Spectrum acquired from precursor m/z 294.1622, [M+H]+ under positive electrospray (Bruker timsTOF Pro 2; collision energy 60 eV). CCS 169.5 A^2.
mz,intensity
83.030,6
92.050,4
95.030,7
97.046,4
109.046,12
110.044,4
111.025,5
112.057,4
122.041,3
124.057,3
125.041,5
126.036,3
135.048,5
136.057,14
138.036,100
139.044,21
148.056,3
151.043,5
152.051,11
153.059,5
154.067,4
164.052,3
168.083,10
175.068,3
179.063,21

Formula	C15H20FN3O2
Smiles	COc1cc(F)ccc1N1CCN(C(=O)C2(N)CC2)CC1
Name	1-[4-(4-fluoro-2-methoxyphenyl)piperazine-1-carbonyl]cyclopropan-1-amine
